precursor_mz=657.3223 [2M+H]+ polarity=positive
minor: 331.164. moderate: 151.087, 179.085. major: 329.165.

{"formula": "C14H24N4O3S", "fragments": "179.085 C6H15N2O2S+, 151.087 C8H11N2O+", "name": "{1-[3-(2-methylpropyl)-1H-pyrazole-5-carbonyl]piperidin-3-yl}methanesulfonamide", "smiles": "CC(C)Cc1cc(C(=O)N2CCCC(CS(N)(=O)=O)C2)[nH]n1", "instrument": "Bruker timsTOF Pro 2", "collision_energy": "20/40/60 eV combined", "ccs": "252.5"}
